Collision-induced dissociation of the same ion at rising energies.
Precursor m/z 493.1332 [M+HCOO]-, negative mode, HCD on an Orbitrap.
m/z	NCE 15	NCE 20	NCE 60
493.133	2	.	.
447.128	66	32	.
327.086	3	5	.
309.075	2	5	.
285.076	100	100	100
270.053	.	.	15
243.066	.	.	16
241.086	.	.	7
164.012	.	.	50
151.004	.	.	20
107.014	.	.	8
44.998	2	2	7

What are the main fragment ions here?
447.128 C22H23O10-; 285.076 C16H13O5-; 270.053 C15H10O5-; 243.066 C14H11O4-; 164.012 C8H4O4-; 151.004 C7H3O4-
Identify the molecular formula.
C22H24O10
State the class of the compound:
Flavonoids / Flavonoid glycosides
Compound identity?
Isosakuranin
Proposed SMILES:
COc1ccc(C2CC(=O)c3c(O)cc(OC4OC(CO)C(O)C(O)C4O)cc3O2)cc1
